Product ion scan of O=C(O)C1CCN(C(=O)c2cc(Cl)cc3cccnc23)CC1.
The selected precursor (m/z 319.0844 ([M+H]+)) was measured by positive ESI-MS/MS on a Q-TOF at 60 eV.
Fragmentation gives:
# large (above 30% of base peak)
127.042, 162.011
# medium (5-30%)
99.023, 126.035, 135.001, 154.040, 190.006
# small (below 5%)
100.019
Collision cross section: 169.9
